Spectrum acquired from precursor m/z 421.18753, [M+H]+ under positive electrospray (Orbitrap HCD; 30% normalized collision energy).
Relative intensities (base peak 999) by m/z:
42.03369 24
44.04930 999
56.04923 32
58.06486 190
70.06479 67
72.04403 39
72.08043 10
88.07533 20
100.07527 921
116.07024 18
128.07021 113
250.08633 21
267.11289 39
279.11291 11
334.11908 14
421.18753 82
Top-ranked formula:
C23H24N4O4
Compound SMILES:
Cn1c(=O)oc2ccc(-c3ccc(CC(C#N)NC(=O)C4CNCCCO4)cc3)cc21
State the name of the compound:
brensocatib
